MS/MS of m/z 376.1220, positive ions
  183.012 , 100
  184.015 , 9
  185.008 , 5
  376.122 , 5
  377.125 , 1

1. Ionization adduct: [M+H]+
2. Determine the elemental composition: C19H21NO5S
3. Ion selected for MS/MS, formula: C19H22NO5S+
4. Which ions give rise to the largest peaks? 183.012 C8H7O3S+
5. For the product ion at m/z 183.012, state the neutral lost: C11H15NO2
6. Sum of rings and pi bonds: 10
7. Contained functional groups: amide; sulfone; benzene ring
8. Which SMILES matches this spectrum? CS(=O)(=O)c1ccccc1C(=O)Nc1cccc(OCC2CCCO2)c1
9. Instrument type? Bruker timsTOF Pro 2
10. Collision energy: 20 eV
11. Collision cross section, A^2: 182.5
